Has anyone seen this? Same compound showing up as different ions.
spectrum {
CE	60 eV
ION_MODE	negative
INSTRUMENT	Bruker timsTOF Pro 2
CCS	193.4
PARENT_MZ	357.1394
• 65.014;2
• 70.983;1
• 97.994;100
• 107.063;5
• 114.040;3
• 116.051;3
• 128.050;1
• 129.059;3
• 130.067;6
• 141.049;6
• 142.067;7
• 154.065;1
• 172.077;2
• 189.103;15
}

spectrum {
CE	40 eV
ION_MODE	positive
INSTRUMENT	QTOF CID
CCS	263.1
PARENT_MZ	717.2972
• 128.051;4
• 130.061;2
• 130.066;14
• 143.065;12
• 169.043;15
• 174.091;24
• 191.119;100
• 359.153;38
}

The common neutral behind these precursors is 358.1467 from 357.1394 as [M-H]-, 358.1450 from 717.2972 as [2M+H]+.
FORMULA: C18H22N4O2S
FRAGMENTS: from the [2M+H]+ precursor, 191.119 C11H15N2O+, 174.091 C11H12NO+, 169.043 C7H9N2OS+, 143.065 C6H11N2S+, 130.066 C9H8N+
SMILES: CCCc1cnc(NC(=O)NC(CO)Cc2c[nH]c3ccccc23)s1
